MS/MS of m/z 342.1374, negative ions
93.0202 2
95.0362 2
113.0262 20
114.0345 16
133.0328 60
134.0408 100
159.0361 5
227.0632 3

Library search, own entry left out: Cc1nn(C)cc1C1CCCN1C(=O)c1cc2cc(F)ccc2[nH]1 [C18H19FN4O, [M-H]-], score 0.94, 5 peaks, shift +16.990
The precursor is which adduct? [M-H]-
Anyone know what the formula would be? C17H18FN5O2
SMILES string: COC1CC(c2nncn2C)N(C(=O)c2cc3c(F)cccc3[nH]2)C1
Instrument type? Bruker timsTOF Pro 2
Energy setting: 60 eV
Collision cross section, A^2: 180.6
